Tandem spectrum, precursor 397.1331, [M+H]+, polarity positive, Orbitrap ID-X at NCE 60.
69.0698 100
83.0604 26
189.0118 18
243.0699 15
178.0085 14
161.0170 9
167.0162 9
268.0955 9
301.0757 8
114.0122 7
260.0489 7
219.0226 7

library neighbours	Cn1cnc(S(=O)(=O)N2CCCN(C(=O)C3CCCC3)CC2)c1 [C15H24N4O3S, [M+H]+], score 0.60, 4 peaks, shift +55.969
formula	C20H20N4O3S
precursor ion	C20H21N4O3S+
fragments	301.0757 C14H13N4O2S+; 243.0699 C12H11N4S+; 83.0604 C4H7N2+; 69.0698 C5H9+
smiles	c1sc(-n2nc(C)cc2NC(=O)C2CCCC2)nc1-c1ccc2c(c1)OCO2
